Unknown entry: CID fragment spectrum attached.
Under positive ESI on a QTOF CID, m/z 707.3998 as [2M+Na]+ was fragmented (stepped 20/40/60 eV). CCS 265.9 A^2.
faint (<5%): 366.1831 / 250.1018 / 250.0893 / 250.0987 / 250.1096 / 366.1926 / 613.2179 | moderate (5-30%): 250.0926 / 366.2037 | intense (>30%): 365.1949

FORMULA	C19H26N4O2
SMILES	O1CCN(C(=O)NCc2nccn2CCc2ccccc2)C(CC)C1
